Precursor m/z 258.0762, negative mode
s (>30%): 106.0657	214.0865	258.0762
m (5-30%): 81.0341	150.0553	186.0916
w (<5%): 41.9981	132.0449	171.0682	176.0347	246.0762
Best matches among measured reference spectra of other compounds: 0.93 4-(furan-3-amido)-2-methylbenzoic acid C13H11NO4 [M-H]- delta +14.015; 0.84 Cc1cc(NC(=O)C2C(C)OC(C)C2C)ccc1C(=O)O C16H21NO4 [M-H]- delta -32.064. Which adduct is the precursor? [M-H]-. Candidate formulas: C8H14N5O3P (+0.2 ppm), C9H13F4NO3 (+1.2 ppm), C14H13NO4 (-3.8 ppm), C7H18FN3O2S2 (+4.0 ppm); 11 CHNOPSFCl formulas within 5 ppm. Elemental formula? C14H13NO4. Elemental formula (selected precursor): C14H12NO4-. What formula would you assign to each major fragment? 214.0865 C13H12NO2-; 186.0916 C12H12NO-; 150.0553 C8H8NO2-; 106.0657 C7H8N-; 81.0341 C5H5O-. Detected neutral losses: CO2 (carbon dioxide) to 214.0865. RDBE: 9. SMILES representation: Cc1cc(NC(=O)c2ccoc2C)ccc1C(=O)O. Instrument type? Orbitrap ID-X. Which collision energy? NCE 20/30/60 merged.
